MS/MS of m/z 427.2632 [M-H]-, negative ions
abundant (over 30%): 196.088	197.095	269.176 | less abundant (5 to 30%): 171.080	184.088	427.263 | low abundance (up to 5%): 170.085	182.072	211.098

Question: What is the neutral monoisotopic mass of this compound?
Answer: 428.2722
Question: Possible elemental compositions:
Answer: C20H42FO6P (+0.4 ppm), C23H33FN6O (+1.1 ppm), C23H36N6S (-4.1 ppm); 35 CHNOPSFCl formulas within 5 ppm
Question: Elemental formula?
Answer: C23H36N6S
Question: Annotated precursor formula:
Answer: C23H35N6S-
Question: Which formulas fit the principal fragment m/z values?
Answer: 269.176 C16H21N4-, 197.095 C12H11N3-, 196.088 C12H10N3-, 184.088 C11H10N3-, 171.080 C10H9N3-
Question: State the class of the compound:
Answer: Piperazines
Question: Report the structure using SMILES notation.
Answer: CCN(CC)CCNC(=S)Nc1ccc2nc(N3CCN(CC)CC3)cc(C)c2c1
Question: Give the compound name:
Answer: D-I03
Question: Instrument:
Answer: Orbitrap ID-X, MSn scans merged into one pseudo-MS2
Question: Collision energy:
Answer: merged NCE 20/30/40/60
